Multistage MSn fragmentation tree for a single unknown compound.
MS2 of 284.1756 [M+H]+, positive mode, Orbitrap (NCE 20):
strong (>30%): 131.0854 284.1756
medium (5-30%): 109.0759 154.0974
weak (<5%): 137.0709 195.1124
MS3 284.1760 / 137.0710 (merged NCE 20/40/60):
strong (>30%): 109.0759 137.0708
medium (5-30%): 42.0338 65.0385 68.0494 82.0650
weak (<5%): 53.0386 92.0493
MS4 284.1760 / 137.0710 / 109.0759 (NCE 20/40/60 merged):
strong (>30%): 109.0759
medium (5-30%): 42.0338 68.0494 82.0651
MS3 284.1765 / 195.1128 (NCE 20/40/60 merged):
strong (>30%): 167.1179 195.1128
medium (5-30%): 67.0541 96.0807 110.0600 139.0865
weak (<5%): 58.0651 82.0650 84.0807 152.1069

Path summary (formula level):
C17H22N3O+, minus C10H13N gives C7H9N2O+, minus CO gives C6H9N2+
Question: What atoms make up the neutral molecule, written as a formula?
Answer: C17H21N3O
Question: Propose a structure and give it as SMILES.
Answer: Cc1ccc2c(c1)CCC2NC(=O)Cc1c(C)n[nH]c1C
